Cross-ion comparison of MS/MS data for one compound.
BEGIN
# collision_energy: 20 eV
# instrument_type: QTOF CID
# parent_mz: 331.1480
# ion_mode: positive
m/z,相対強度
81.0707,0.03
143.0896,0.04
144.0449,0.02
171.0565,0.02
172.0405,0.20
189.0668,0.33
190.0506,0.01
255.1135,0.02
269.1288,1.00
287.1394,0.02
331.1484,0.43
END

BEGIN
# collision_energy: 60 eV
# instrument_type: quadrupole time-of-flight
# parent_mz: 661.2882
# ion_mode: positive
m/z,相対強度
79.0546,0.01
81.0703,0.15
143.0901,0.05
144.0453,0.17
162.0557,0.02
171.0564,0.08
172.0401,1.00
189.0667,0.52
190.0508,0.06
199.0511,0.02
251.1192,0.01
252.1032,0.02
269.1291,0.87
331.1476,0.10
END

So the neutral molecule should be 330.1407 from 331.1480 as [M+H]+, 330.1405 from 661.2882 as [2M+H]+.
Q: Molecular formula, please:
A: C18H22N2O2S
Q: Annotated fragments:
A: from the [2M+H]+ precursor, 269.1291 C16H17N2O2+; 189.0667 C10H9N2O2+; 172.0401 C10H6NO2+; 144.0453 C9H6NO+; 81.0703 C6H9+
Q: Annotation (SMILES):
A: C1(SCC)CCCC(NC(=O)c2cc3ccccc3c(=O)[nH]2)C1
